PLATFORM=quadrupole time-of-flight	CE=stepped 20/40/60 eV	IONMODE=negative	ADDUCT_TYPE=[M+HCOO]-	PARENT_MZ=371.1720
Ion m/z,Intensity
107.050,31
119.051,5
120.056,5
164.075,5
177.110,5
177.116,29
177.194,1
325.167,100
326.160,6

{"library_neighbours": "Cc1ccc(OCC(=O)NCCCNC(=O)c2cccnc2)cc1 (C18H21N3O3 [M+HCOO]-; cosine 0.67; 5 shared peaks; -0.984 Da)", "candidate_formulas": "C18H22N4O2 (-1.5 ppm), C9H24FN8O2P (-1.8 ppm), C13H22F4N4O (+2.5 ppm), C12H28Cl2N6 (-4.5 ppm); 30 CHNOPSFCl formulas within 10 ppm", "formula": "C18H22N4O2", "fragments": "325.167 C18H21N4O2-, 177.116 C9H13N4-, 107.050 C7H7O-", "smiles": "Cc1ccccc1OCC(=O)N1CCC(Nc2cccnn2)CC1"}
